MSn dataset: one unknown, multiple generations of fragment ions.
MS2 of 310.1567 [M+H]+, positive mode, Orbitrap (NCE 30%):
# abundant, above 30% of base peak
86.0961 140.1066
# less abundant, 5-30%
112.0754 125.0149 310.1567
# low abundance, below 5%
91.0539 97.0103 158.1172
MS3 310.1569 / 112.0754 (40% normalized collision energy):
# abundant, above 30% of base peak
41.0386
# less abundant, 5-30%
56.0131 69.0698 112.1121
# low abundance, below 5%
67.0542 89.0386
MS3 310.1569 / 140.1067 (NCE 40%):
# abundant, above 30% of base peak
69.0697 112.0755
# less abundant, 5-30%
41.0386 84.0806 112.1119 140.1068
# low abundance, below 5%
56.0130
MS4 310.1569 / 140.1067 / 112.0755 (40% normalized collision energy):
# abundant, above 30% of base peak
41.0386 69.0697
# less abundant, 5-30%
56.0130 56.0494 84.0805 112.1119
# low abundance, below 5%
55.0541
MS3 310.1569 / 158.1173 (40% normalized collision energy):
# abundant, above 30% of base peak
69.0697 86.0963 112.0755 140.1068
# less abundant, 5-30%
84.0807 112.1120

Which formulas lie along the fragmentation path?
C17H25ClNO2+, minus C11H15ClO gives C6H10NO+
C17H25ClNO2+, minus C9H11ClO gives C8H14NO+, minus C2H4 gives C6H10NO+
C17H25ClNO2+, minus C9H9Cl gives C8H16NO2+
Formula	C17H24ClNO2
Smiles	O=C(CCOCCCc1ccc(Cl)cc1)N1CCCCC1
